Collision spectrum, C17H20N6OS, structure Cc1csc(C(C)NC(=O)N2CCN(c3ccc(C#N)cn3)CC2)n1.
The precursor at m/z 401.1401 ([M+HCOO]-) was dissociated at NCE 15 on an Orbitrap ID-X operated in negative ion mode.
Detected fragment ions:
        Mass    intensity
-------------------------
      44.998         22.8
     187.098         81.7
     355.134        100.0
